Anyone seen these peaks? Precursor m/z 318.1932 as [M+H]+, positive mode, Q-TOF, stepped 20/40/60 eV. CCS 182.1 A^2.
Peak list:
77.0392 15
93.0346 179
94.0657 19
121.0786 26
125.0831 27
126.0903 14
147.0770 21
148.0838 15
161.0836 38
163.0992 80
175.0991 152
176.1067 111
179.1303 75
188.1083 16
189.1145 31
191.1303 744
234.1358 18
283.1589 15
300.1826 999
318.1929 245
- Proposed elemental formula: C16H23N5O2
- Structural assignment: CN(C)c1nnc(C2CC(O)C(CNC(=O)C#CC3CC3)C2)[nH]1
